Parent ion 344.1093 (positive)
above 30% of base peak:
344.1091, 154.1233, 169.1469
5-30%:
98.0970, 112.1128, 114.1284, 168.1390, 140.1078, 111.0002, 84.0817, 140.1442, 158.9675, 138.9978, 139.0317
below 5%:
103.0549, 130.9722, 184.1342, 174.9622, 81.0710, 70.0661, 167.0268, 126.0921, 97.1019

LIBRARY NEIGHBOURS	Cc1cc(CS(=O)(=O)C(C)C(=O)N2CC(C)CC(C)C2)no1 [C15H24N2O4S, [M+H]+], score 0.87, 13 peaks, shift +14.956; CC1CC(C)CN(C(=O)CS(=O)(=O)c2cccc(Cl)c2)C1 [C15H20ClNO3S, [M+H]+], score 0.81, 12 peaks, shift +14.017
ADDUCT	[M+H]+
FORMULA	C16H22ClNO3S
FRAGMENTS	169.1469 C10H19NO+; 154.1233 C9H16NO+; 114.1284 C7H16N+; 112.1128 C7H14N+; 98.0970 C6H12N+
NAME	2-(2-chlorobenzenesulfonyl)-1-(3,5-dimethylpiperidin-1-yl)propan-1-one
SMILES	CC1CC(C)CN(C(=O)C(C)S(=O)(=O)c2ccccc2Cl)C1
INSTRUMENT	Bruker timsTOF Pro 2
COLLISION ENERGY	20/40/60 eV combined
CCS	170.9
